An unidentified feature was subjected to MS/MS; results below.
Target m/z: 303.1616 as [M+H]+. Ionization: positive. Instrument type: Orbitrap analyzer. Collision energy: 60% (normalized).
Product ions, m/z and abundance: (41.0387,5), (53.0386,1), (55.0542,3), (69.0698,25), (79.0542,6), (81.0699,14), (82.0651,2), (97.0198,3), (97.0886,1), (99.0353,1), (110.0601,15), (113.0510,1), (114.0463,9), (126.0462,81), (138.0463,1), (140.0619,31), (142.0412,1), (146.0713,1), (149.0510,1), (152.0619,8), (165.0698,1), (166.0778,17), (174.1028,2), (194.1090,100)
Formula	C16H19FN4O
Smiles	Cc1cnccc1OCC1CCN(c2ncncc2F)CC1
